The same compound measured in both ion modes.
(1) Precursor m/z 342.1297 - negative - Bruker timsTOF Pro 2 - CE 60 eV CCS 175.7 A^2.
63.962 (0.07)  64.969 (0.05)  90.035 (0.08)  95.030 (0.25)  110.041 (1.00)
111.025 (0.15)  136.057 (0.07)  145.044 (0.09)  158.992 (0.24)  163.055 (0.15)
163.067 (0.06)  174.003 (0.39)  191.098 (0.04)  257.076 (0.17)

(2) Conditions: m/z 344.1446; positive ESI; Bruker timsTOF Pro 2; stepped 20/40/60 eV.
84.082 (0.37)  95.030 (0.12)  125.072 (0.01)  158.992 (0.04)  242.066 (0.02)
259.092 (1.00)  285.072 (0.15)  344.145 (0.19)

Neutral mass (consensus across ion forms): 343.1370 from 342.1297 as [M-H]-; 343.1373 from 344.1446 as [M+H]+
1. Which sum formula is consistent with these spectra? C15H22FN3O3S
2. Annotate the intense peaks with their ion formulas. from the [M+H]+ precursor, 285.072 C12H14FN2O3S+; 259.092 C11H16FN2O2S+; 158.992 C6H4FO2S+; 95.030 C6H4F+; 84.082 C5H10N+
3. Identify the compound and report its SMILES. CC(C)NC(=O)N1CCCC(NS(=O)(=O)c2cccc(F)c2)C1
